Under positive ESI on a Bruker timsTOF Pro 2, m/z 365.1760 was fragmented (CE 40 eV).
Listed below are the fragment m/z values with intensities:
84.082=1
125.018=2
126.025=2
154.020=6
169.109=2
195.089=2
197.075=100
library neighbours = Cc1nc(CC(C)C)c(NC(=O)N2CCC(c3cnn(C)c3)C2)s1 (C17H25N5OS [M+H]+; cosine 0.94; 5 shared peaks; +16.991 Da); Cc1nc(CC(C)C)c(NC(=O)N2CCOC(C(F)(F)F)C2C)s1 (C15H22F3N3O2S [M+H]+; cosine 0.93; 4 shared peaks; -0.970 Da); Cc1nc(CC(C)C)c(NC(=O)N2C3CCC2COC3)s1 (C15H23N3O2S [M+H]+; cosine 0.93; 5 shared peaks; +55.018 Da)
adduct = [M+H]+
neutral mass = 364.1681
formula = C16H24N6O2S
smiles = Cc1nc(CC(C)C)c(NC(=O)N2CCC(n3cn[nH]c3=O)CC2)s1
